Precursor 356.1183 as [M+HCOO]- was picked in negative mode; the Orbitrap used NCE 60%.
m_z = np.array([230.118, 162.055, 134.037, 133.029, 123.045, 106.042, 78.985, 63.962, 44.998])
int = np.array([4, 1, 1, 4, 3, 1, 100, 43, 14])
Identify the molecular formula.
C15H21NO4S
Main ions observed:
133.029 C8H5O2-; 78.985 CH3O2S-; 63.962 O2S-
Structural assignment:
CS(=O)(=O)C1CCCN(C(=O)Cc2ccc(O)cc2)CC1
